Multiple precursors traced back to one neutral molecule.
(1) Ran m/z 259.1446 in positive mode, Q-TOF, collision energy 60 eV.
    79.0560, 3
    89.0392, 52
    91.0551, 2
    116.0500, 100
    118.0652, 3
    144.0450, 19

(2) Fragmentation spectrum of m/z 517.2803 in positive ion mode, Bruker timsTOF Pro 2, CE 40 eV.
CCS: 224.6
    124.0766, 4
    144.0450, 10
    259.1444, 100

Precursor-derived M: 258.1373 from 259.1446 as [M+H]+; 258.1365 from 517.2803 as [2M+H]+.
{"formula": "C15H18N2O2", "fragments": "from the [M+H]+ precursor, 144.0450 C9H6NO+; 118.0652 C8H8N+; 116.0500 C8H6N+; 79.0560 C6H7+", "smiles": "c1ccc2cc(C(=O)N3CCC(O)C3(C)C)cn2c1"}
